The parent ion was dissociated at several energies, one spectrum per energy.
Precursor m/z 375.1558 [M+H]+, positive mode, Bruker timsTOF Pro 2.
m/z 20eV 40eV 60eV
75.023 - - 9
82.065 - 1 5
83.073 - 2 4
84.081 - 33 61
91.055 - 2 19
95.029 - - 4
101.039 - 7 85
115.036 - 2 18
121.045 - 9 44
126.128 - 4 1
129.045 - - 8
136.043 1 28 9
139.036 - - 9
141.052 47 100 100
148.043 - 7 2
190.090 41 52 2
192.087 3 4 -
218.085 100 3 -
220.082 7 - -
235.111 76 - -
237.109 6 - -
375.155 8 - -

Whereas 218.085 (C9H16NO3S+) is the most intense fragment under gentle conditions, 141.052 (C8H7F2+) prevails under harsh ones.
Fragments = 218.085 C9H16NO3S+; 190.090 C8H16NO2S+; 141.052 C8H7F2+; 136.043 C4H10NO2S+; 121.045 C8H6F+; 115.036 C6H5F2+; 101.039 C8H5+; 91.055 C7H7+
Formula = C17H24F2N2O3S
Smiles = CCCS(=O)(=O)N1CCCC(C(=O)NC(C)c2ccc(F)c(F)c2)C1
